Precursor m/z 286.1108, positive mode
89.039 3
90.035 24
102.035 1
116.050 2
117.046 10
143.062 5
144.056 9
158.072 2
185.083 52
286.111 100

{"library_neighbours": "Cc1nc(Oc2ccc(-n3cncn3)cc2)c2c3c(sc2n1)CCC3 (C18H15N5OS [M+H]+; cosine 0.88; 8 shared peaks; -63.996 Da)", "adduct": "[M+H]+", "candidate_formulas": "C14H12FN5O (+3.3 ppm), C7H20N5O3PS (+3.8 ppm), C8H14F3N5O3 (-4.7 ppm), C10H18ClF2N3O2 (-7.1 ppm), C11H16FN5OS (-8.5 ppm); 29 CHNOPSFCl formulas within 10 ppm", "formula": "C14H12FN5O", "name": "5-fluoro-2,4-dimethyl-6-[4-(1H-1,2,4-triazol-1-yl)phenoxy]pyrimidine", "smiles": "Cc1nc(C)c(F)c(Oc2ccc(-n3cncn3)cc2)n1", "instrument": "Bruker timsTOF Pro 2", "collision_energy": "20/40/60 eV combined", "ccs": "171.6"}
